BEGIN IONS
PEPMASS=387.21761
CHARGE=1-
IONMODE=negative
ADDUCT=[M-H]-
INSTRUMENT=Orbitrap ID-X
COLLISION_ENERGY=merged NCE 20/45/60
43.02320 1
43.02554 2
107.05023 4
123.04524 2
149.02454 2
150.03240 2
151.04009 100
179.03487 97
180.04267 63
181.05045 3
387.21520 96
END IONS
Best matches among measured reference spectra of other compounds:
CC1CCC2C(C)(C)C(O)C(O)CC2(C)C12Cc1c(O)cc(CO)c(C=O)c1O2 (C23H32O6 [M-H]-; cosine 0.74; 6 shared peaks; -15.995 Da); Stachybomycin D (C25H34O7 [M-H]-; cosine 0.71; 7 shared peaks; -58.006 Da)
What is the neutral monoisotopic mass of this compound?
388.2250
What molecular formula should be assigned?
C23H32O5
Product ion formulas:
180.04267 C9H8O4-; 179.03487 C9H7O4-; 151.04009 C8H7O3-; 107.05023 C7H7O-
Classification:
Carbonyl compounds
Proposed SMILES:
CC1CCC2C(=CCC(O)C2(C)C)C1(C)Cc1c(O)cc(CO)c(C=O)c1O
Best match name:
Myrothecisin D
